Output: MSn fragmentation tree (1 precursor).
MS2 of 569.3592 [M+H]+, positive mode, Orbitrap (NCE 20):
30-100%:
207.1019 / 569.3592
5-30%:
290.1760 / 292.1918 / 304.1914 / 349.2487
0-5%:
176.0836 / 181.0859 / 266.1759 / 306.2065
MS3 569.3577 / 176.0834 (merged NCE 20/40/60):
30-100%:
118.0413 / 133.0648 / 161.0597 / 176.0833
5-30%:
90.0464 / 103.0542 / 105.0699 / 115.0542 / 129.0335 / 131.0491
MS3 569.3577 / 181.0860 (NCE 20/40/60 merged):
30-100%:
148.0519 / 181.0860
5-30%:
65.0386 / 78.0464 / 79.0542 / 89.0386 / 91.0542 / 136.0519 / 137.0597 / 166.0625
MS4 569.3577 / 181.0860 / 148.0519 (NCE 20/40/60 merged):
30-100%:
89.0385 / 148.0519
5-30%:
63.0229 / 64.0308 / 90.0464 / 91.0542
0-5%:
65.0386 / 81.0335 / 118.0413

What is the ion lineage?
C33H49N2O6+, minus C22H37N2O4 gives C11H12O2+
C33H49N2O6+, minus C23H36N2O3 gives C10H13O3+, minus CH5O gives C9H8O2+
FORMULA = C33H48N2O6
SMILES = COc1cc(C=CCCCN2CCCN(CCCC=Cc3cc(OC)c(OC)c(OC)c3)CC2)cc(OC)c1OC
